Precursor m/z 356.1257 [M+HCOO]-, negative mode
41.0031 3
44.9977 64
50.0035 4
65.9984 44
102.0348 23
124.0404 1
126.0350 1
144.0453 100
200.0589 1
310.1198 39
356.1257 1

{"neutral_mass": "311.1270", "candidate_formulas": "C12H20F3N3OS (-1.4 ppm), C17H17N3O3 (+1.6 ppm), C15H19F2N3S (+2.3 ppm), C14H21ClF3NO (+3.6 ppm), C15H22NO4P (-3.7 ppm); 18 CHNOPSFCl formulas within 5 ppm", "formula": "C17H17N3O3", "precursor_ion": "C18H18N3O5-", "fragments": "310.1198 C17H16N3O3-, 144.0453 C9H6NO-, 65.9984 C3NO-, 50.0035 C3N-, 41.0031 C2HO-", "neutral_losses": "CH2O2 (formic acid from the adduct) to 310.1198", "smiles": "Cc1noc(C)c1CC(=O)NCc1cc(-c2ccccc2)on1", "instrument": "Orbitrap ID-X, MSn scans merged into one pseudo-MS2", "collision_energy": "merged NCE 15/20/40/60"}
